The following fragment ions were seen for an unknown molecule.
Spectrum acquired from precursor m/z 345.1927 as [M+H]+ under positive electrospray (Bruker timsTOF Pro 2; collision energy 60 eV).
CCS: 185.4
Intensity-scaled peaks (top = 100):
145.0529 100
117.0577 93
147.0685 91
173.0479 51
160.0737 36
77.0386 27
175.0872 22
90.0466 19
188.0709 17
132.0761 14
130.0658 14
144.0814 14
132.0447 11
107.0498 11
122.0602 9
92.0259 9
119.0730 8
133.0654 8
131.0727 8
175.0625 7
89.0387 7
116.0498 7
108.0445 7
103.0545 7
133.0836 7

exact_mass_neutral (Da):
344.1848
Elemental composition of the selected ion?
C18H25N4O3+
Hallmark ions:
77.0386 = phenyl
Determine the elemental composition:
C18H24N4O3
Q: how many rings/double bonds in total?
9
Best-matching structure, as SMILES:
COc1ccc(-n2nnc(C(=O)N(C)C(C)C3CCCO3)c2C)cc1
